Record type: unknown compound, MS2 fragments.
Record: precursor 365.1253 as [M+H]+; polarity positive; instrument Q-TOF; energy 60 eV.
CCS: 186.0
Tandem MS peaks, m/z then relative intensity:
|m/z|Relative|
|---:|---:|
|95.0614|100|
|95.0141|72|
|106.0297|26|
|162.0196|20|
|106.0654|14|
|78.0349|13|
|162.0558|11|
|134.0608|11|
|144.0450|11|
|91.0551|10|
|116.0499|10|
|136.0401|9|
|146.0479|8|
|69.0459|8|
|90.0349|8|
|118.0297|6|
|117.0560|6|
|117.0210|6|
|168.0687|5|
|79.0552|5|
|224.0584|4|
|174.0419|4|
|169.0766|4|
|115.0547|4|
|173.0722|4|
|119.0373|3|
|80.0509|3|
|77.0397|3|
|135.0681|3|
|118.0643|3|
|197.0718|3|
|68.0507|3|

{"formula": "C19H16N4O4", "rdbe": "14", "groups": "amide; benzene ring; furan; pyrazole", "smiles": "O=C(Nc1cccc(OCCn2cccn2)c1)c1cc(-c2ccco2)on1"}
